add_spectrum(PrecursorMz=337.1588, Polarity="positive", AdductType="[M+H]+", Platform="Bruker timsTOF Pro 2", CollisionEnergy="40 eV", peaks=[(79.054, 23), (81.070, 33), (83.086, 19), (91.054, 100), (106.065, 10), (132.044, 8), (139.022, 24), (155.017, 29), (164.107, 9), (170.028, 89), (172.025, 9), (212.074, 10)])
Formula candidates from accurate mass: C17H24N2O3S (+2.3 ppm), C15H21FN6S (-5.1 ppm), C13H24N2O8 (-5.2 ppm); 51 CHNOPSFCl formulas within 10 ppm. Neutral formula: C17H24N2O3S. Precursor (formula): C17H25N2O3S+. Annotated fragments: 170.028 C7H8NO2S+; 155.017 C7H7O2S+; 139.022 C7H7OS+; 106.065 C7H8N+; 91.054 C7H7+; 83.086 C6H11+; 81.070 C6H9+; 79.054 C6H7+. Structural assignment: CC(C)NS(=O)(=O)c1cccc(CNC(=O)CC2C=CCC2)c1.
